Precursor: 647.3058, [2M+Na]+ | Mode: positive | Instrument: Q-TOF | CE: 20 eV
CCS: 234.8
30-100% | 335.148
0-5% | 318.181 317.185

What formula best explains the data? C17H20N4O2. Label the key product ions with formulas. 335.148 C17H20N4NaO2+.
